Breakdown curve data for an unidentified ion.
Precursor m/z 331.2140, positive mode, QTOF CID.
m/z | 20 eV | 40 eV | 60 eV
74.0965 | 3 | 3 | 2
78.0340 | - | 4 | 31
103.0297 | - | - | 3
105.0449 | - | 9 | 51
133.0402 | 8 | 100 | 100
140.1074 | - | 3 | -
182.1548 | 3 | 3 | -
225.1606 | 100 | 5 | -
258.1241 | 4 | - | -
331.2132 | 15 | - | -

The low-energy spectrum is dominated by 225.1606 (C12H21N2O2+), the high-energy spectrum by 133.0402 (C7H5N2O+).
{"adduct": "[M+H]+", "formula": "C18H26N4O2", "smiles": "CC(C)N(C)C(=O)CC1CCN(C(=O)c2cc(C#N)cn2C)CC1", "name": "2-[1-(4-cyano-1-methyl-1H-pyrrole-2-carbonyl)piperidin-4-yl]-N-methyl-N-(propan-2-yl)acetamide"}
